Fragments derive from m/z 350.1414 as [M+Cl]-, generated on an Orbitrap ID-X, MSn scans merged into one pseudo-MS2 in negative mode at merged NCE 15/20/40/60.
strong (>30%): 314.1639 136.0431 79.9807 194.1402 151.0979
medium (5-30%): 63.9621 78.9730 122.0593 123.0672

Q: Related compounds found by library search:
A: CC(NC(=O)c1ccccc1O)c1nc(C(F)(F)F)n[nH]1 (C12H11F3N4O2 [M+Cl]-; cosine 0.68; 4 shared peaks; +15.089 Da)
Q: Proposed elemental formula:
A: C13H25N5O2S
Q: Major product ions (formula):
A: 314.1639 C13H24N5O2S-, 194.1402 C9H16N5-, 151.0979 C7H11N4-, 136.0431 C4H10NO2S-, 79.9807 H2NO2S-
Q: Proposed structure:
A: CCCCS(=O)(=O)NCCNc1cc(NCC)nc(C)n1
